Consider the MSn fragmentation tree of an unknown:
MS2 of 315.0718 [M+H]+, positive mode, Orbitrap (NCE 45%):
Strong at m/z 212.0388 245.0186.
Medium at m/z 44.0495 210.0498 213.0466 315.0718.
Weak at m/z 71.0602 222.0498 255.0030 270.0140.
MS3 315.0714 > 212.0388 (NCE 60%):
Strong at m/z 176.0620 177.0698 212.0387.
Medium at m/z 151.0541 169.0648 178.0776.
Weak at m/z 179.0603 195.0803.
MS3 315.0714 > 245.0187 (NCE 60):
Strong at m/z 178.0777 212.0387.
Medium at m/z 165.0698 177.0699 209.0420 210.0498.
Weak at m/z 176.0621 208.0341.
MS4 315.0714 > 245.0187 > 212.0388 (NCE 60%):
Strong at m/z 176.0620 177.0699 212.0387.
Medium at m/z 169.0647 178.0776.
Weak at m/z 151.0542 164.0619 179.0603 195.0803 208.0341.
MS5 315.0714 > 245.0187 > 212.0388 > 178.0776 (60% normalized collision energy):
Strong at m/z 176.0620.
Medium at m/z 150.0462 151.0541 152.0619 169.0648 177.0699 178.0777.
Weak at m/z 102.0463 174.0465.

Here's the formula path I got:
C17H16ClN2S+ -(C3H7N2S)-> C14H9Cl+
C17H16ClN2S+ -(C3H6N2)-> C14H10ClS+ -(HS)-> C14H9Cl+
Formula: C17H15ClN2S
Name: 2-(2-chloro-6,11-dihydrodibenzo[b,e]thiepin-11-yl)-4,5-dihydro-1H-imidazole
Smiles: Clc1ccc2c(c1)C(C1=NCCN1)c1ccccc1CS2
